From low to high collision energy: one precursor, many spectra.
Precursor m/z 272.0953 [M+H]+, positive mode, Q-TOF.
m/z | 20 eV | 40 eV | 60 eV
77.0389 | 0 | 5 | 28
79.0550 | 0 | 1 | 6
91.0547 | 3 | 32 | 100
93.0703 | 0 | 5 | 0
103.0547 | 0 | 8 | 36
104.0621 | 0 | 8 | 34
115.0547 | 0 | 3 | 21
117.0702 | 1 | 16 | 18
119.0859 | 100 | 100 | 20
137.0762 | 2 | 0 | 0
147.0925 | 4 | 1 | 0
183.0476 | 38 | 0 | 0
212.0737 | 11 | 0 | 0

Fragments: 212.0737 C10H14NO2S+; 183.0476 C9H11O2S+; 119.0859 C9H11+; 117.0702 C9H9+; 104.0621 C8H8+; 103.0547 C8H7+; 77.0389 C6H5+
Formula: C12H17NO4S
Name: 3-(2,4,6-trimethylbenzenesulfonamido)propanoic acid
Smiles: Cc1cc(C)c(S(=O)(=O)NCCC(=O)O)c(C)c1
